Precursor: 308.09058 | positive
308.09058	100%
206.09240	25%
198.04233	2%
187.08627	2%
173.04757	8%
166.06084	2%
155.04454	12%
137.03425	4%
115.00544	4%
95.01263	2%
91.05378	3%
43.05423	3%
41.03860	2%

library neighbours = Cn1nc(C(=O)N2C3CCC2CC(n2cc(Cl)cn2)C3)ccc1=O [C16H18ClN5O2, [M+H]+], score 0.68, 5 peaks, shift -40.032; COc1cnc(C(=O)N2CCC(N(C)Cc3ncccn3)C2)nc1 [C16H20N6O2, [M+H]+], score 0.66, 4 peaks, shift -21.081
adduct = [M+H]+
neutral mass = 307.0836
formula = C13H14ClN5O2
fragments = 206.09240 C10H12N3O2+, 137.03425 C6H5N2O2+, 115.00544 C4H4ClN2+
smiles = Cn1nc(C(=O)N2CC(Cn3cc(Cl)cn3)C2)ccc1=O
instrument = Orbitrap ID-X, MSn scans merged into one pseudo-MS2
collision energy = merged NCE 20/30/40/60
